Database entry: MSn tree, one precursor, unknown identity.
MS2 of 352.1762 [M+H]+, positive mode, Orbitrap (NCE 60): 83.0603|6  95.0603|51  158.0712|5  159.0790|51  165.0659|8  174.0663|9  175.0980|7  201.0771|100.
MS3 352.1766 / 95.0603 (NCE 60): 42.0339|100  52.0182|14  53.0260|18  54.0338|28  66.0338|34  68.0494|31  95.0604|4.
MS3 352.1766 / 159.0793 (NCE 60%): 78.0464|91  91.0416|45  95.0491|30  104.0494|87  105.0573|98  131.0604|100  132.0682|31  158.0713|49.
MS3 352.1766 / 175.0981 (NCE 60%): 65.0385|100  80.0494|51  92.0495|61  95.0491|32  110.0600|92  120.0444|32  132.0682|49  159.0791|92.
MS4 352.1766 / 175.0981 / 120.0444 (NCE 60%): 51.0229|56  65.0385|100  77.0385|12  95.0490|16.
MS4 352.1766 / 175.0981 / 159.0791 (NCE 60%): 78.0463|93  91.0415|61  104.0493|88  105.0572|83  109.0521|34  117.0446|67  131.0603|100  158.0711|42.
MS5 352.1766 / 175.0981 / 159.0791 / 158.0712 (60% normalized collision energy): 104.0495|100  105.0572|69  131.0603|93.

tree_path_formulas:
C19H22N5O2+, minus C10H13N2O2 gives C9H9N3+
C19H22N5O2+, minus C10H11NO2 gives C9H11N4+, minus H2N gives C9H9N3+, minus H gives C9H8N3+
1. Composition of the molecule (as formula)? C19H21N5O2
2. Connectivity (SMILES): COc1cccc(CCNC(=O)NCc2ccc(-n3ccnc3)nc2)c1
